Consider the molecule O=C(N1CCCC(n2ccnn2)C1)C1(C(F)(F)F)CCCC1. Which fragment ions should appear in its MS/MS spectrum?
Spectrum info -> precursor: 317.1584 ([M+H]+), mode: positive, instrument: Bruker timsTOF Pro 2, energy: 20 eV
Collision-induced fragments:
Tall (> 30 %): 248.1265 [C12H17F3NO+], 317.1590 [C14H20F3N4O+]
Medium (5–30 %): 165.0528 [C7H8F3O+], 117.0516 [C6H7F2+]
Short (≤ 5 %): 137.0576 [C6H8F3+]
CCS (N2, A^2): 165.7
